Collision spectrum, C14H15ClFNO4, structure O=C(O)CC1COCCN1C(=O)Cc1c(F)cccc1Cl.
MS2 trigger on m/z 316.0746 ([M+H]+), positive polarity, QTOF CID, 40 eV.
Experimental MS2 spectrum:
86.0605 51 C4H8NO+
143.0067 100 C7H5ClF+
146.0820 5 C6H12NO3+
